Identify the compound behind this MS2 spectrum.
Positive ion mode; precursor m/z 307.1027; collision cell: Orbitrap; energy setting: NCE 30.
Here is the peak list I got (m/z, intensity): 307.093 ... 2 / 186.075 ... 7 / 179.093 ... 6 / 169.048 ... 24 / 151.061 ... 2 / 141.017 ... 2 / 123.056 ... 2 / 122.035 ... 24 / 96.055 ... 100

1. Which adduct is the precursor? [M+H]+
2. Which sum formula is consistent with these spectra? C14H15FN4OS
3. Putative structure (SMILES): C(CCNC(=O)Nc1ncccn1)Sc1ccc(F)cc1
